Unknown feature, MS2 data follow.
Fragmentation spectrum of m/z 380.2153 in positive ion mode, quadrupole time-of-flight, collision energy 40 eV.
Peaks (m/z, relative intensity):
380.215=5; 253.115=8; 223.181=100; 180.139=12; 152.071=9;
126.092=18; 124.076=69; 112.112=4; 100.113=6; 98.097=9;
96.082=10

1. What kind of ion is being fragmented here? [M+H]+
2. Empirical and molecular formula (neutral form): C20H27F2N3O2
3. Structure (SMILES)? O=C(CN1CCC(C(=O)N2CCCCCC2)CC1)Nc1cc(F)ccc1F
